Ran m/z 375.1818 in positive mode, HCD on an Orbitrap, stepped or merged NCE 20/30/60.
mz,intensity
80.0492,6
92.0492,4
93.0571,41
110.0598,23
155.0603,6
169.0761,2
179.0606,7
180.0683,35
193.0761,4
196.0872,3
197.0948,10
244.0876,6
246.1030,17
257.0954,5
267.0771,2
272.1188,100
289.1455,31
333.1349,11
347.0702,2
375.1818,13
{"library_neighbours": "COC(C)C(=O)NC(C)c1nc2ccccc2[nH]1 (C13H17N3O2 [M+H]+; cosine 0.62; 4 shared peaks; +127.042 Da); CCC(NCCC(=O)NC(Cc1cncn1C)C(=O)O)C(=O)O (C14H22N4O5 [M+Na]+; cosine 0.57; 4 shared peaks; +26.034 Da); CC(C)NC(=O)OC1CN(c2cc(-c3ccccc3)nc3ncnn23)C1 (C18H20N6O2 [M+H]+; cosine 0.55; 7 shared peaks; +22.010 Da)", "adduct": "[M+H]+", "candidate_formulas": "C22H22N4O2 (+0.7 ppm), C14H32ClFN4S2 (+1.1 ppm), C19H26ClF3N2 (+2.3 ppm), C12H28F2N6OS2 (+3.0 ppm); 43 CHNOPSFCl formulas within 5 ppm", "formula": "C22H22N4O2", "groups": "nitrile; carbamate; benzene ring; pyridine; indole", "smiles": "CC(C)OC(=O)NC1Cc2c(n(Cc3ccccn3)c3ccc(C#N)cc23)C1"}
